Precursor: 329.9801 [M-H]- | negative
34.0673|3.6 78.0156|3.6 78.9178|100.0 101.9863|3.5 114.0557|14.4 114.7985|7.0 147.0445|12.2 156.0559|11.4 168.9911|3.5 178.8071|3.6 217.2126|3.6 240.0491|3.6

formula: C12H14BrNO3S
fragments: 114.0557 C5H8NO2-, 78.9178 Br-
smiles: CC(C(=O)N1CCC(C(=O)O)C1)c1ccc(Br)s1
name: 1-[2-(5-bromothiophen-2-yl)propanoyl]pyrrolidine-3-carboxylic acid
instrument: Bruker timsTOF Pro 2
collision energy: stepped 20/40/60 eV
ccs: 179.6
